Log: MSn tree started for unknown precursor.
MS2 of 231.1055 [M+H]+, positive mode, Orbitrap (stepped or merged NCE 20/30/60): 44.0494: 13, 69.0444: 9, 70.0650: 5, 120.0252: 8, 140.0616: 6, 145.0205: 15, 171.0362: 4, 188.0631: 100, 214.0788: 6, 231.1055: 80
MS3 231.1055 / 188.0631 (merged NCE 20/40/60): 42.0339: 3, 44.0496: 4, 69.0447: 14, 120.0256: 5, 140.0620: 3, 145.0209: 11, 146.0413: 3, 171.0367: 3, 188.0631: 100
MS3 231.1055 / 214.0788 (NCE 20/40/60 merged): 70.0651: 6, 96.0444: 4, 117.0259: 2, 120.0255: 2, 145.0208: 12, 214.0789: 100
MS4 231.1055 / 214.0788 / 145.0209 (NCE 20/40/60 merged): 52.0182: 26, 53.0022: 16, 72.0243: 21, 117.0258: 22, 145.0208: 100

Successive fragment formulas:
C9H13F2N4O+, minus C2H5N gives C7H8F2N3O+
C9H13F2N4O+, minus H3N gives C9H10F2N3O+, minus C4H7N gives C5H3F2N2O+
What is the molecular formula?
C9H12F2N4O
Which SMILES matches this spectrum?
O=c1cc(C(F)F)[nH]c(N2CCNCC2)n1
